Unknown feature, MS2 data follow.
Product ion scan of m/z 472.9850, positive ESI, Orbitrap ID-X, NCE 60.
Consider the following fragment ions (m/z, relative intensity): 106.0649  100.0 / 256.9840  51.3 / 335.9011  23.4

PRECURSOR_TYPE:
[M+H]+
Which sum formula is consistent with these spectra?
C21H18Br2N2O
Superclass/class:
Biphenyls and derivatives
Can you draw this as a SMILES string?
OC(CNc1ccccc1)Cn1c2ccc(Br)cc2c2cc(Br)ccc21
Common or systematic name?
P7C3
